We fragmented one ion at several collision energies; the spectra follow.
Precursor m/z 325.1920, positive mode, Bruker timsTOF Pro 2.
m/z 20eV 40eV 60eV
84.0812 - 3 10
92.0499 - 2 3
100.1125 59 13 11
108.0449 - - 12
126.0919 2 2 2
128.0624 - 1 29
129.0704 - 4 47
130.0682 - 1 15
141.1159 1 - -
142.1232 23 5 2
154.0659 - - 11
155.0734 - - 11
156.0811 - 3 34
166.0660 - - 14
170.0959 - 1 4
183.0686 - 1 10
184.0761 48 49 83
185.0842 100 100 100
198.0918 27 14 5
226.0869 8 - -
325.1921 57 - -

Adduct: [M+H]+
Assign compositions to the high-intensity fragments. 198.0918 C13H12NO+, 185.0842 C12H11NO+, 184.0761 C12H10NO+, 183.0686 C12H9NO+, 166.0660 C12H8N+, 156.0811 C11H10N+, 155.0734 C11H9N+, 154.0659 C11H8N+
So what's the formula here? C20H24N2O2
Identify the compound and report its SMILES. CC1CCN(C(=O)COc2ccc(Nc3ccccc3)cc2)CC1
Compound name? 1-(4-methylpiperidin-1-yl)-2-[4-(phenylamino)phenoxy]ethan-1-one
